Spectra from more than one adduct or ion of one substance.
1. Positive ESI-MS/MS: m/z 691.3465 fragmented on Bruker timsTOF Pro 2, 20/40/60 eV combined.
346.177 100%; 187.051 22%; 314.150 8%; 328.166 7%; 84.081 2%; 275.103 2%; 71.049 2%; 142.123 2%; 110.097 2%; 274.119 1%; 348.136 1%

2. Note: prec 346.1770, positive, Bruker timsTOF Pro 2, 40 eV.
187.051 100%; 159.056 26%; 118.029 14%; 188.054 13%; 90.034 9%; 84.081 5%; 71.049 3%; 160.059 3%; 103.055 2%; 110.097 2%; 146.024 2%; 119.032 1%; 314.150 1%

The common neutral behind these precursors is 345.1696 from 691.3465 as [2M+H]+; 345.1697 from 346.1770 as [M+H]+.
Question: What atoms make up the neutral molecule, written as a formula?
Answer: C18H23N3O4
Question: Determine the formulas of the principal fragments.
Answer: from the [2M+H]+ precursor, 346.177 C18H24N3O4+; 328.166 C18H22N3O3+; 314.150 C17H20N3O3+; 187.051 C10H7N2O2+
Question: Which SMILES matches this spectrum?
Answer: COCC1CN(C(=O)c2cccc(-c3nnc(C)o3)c2)CC(C)(C)O1
